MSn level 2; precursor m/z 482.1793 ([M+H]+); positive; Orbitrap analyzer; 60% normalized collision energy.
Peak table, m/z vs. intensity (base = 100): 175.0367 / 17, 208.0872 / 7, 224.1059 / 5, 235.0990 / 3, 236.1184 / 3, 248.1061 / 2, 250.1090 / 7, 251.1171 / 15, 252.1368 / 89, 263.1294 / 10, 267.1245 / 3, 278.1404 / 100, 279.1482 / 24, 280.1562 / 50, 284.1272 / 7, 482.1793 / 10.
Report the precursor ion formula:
C25H23F3N5O2+
State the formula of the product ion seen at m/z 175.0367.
C8H6F3O+
Precursor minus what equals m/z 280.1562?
C9H5F3O2
What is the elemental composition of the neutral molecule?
C25H22F3N5O2
Which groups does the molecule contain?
amide, benzene ring, pyrimidine, trifluoromethyl
Structure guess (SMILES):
CCn1cc(-c2ccc3c(c2)CCN3C(=O)Cc2cccc(OC(F)(F)F)c2)c2c(N)ncnc21
Exam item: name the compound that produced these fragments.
RIPK1-IN-7
